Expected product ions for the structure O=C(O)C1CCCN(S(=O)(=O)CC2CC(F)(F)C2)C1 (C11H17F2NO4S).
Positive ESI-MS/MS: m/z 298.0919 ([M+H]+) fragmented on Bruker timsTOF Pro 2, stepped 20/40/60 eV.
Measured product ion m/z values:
252.0865 100
184.1340 55
84.0815 23
280.0822 22
168.1193 18
232.0789 17
114.0926 14
146.0278 10
88.0406 8
91.0541 8
81.0703 7
114.0558 7
128.0714 7
85.0463 7
130.0323 6
138.1282 6
77.0389 6
109.1021 5
CCS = 171.2
